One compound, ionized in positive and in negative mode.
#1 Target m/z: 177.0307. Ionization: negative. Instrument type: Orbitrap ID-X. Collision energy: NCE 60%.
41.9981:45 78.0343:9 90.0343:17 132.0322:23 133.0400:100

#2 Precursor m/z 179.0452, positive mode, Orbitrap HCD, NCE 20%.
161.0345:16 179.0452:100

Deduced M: 178.0380 from 177.0307 as [M-H]-; 178.0379 from 179.0452 as [M+H]+.
1. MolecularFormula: C8H6N2O3
2. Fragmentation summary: from the [M-H]- precursor, 41.9981 CNO-
3. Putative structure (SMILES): O=C(O)c1cccc2[nH]c(=O)[nH]c12
